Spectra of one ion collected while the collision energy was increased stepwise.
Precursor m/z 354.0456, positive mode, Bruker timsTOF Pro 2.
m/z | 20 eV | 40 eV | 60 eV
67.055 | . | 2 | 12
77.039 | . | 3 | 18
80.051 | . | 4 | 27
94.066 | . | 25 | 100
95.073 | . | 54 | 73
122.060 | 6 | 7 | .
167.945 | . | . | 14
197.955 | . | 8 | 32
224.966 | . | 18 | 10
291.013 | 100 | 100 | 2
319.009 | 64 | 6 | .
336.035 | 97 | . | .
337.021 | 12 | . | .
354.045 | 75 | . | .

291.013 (C13H12BrN2O+) dominates at low energy and 94.066 (C6H8N+) at high energy.
- What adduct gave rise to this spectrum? [M+H]+
- Give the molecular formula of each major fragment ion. 337.021 C14H14BrN2O3+; 336.035 C14H15BrN3O2+; 319.009 C14H12BrN2O2+; 291.013 C13H12BrN2O+; 224.966 C8H6BrN2O+; 197.955 C7H5BrNO+; 167.945 C6H3BrN+; 95.073 C6H9N+
- Assigned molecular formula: C14H16BrN3O3
- Structure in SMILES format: NC(=O)CC1(O)CCCN(c2noc3ccc(Br)cc23)C1
